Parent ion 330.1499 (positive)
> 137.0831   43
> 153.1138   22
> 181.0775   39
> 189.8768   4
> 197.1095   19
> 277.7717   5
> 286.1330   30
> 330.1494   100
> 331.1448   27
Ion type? [M+H]+. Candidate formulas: C12H28NO5PS (+0.1 ppm), C15H19N7S (+1.1 ppm), C10H23N3O9 (-2.4 ppm), C13H26Cl2FN3O (-3.3 ppm), C16H24ClNO4 (+9.8 ppm); 44 CHNOPSFCl formulas within 10 ppm. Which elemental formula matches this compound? C15H19N7S. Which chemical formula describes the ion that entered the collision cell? C15H20N7S+. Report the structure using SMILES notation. Cc1csc2ncnc(N3CCC(c4nc(=N)n(C)[nH]4)CC3)c12. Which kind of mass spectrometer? Bruker timsTOF Pro 2. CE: 40 eV. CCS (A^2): 132.4.
